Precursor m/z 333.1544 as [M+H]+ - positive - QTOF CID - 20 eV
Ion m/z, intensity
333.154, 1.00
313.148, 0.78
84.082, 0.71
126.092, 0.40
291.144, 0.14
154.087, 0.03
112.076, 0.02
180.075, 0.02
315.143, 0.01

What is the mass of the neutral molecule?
332.1460
What's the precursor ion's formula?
C14H20F3N4O2+
Major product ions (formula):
313.148 C14H19F2N4O2+, 126.092 C7H12NO+, 84.082 C5H10N+
m/z 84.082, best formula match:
C5H10N+
Losses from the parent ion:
FH (hydrogen fluoride) to 313.148
MolecularFormula:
C14H19F3N4O2
How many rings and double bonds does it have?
6
Detected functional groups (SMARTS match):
amide; pyrrolidine; pyrazole; trifluoromethyl
Structure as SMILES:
Cn1nc(C(F)(F)F)c(C)c1NC(=O)C1(C)CCN(C(C)=O)C1
